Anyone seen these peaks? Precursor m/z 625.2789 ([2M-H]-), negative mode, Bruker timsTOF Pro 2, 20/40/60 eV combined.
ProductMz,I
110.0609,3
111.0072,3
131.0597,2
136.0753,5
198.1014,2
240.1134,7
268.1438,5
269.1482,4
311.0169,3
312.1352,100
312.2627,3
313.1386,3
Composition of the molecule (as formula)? C17H19N3O3. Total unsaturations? 10. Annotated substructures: carboxylic acid; amide; benzene ring; pyrrolidine; imidazole. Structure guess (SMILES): c1ccc2nc(C3CCCN3C(=O)C3CC3C(=O)O)n(C)c2c1.
